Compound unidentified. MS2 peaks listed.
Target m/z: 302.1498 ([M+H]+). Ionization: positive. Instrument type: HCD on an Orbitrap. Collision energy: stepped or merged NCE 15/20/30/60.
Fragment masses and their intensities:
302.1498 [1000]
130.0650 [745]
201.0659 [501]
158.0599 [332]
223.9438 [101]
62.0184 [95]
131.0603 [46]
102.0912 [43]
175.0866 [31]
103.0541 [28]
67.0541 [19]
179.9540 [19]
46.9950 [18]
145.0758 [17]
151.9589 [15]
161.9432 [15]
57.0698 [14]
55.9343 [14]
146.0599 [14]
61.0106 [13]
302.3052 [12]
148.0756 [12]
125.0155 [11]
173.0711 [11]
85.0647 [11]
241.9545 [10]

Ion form [M+H]+; neutral M computed as 302.1498 - 1.0073 = 301.1425.
5 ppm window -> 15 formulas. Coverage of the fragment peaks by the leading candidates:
C16H19N3O3 -0.4 ppm, 85%
C9H19N9OS -2.7 ppm, 74%
C10H20N7O2P +3.0 ppm, 69%
C9H16FN9O2 +4.7 ppm, 85%
Parsimony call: C16H19N3O3 (-0.4 ppm, RDBE 9) beats C9H16FN9O2, which covers the fragments equally but needs more heteroatom kinds.
So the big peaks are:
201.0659 C11H9N2O2+, loss of C5H11NO
175.0866 C10H11N2O+, loss of C6H9NO2
158.0599 C10H8NO+, loss of C6H12N2O2
130.0650 C9H8N+, loss of C7H12N2O3
102.0912 C5H12NO+, loss of C11H8N2O2
Matched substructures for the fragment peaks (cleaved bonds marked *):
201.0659 *C(=O)NCc1cccnc1-c1ccco1
175.0866 *NCc1cccnc1-c1ccco1
158.0599 *Cc1cccnc1-c1ccco1
102.0912 *NC1CCOCC1
Match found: C16H19N3O3 / O=C(NCc1cccnc1-c1ccco1)NC1CCOCC1
